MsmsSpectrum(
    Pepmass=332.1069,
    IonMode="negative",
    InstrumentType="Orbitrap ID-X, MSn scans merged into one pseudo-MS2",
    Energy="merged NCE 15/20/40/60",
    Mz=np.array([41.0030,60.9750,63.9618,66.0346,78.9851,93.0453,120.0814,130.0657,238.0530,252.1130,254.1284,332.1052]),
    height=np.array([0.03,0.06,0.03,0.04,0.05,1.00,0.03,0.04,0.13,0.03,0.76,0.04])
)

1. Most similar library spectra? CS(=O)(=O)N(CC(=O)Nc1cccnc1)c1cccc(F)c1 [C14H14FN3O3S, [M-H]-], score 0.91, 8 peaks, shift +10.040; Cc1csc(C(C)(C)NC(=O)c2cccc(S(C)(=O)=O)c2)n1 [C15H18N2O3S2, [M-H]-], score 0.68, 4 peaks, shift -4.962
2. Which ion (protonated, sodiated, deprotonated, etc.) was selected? [M-H]-
3. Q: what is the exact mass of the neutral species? 333.1147
4. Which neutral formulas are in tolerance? C9H13F6N7 (+1.5 ppm), C16H19N3O3S (-1.6 ppm), C17H20NO4P (+3.5 ppm); 34 CHNOPSFCl formulas within 5 ppm
5. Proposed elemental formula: C16H19N3O3S
6. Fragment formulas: 254.1284 C15H16N3O-; 252.1130 C15H14N3O-; 238.0530 C11H12NO3S-; 130.0657 C9H8N-; 93.0453 C5H5N2-; 78.9851 CH3O2S-; 60.9750 CHOS-; 41.0030 C2HO-
7. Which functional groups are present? amide; aniline nitrogen; sulfonamide; benzene ring; pyridine
8. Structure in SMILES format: Cc1ccc(C)c(N(CC(=O)Nc2cccnc2)S(C)(=O)=O)c1
